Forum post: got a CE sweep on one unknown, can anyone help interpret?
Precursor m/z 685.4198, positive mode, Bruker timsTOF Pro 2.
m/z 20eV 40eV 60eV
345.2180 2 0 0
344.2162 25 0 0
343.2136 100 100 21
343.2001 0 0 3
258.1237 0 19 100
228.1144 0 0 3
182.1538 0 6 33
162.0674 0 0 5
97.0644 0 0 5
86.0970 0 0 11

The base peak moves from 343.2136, C19H27N4O2+, at the lowest energy to 258.1237, C14H16N3O2+, at the highest.
ADDUCT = [2M+H]+
FRAGMENTS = 343.2136 C19H27N4O2+, 258.1237 C14H16N3O2+, 182.1538 C11H20NO+, 86.0970 C5H12N+
FORMULA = C19H26N4O2
SMILES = O=c1[nH]c(NCC2(N3CCCCC3)CCOCC2)nc2ccccc12
